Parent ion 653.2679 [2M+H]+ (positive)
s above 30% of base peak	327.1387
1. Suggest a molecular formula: C15H22N2O4S
2. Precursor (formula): C30H45N4O8S2+
3. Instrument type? Bruker timsTOF Pro 2
4. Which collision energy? 20 eV
5. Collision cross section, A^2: 252.9
